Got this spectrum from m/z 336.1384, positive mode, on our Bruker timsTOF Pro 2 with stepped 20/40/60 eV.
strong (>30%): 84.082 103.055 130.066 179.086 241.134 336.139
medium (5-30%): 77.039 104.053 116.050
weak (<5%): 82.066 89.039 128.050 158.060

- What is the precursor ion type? [M+H]+
- Which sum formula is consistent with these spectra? C16H21N3O3S
- Key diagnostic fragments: 84.082 = tetrahydropyridinium (piperidine type), 77.039 = phenyl
- Total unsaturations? 8
- In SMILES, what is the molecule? CS(=O)(=O)NC1CCN(C(=O)CCc2ccc(C#N)cc2)CC1
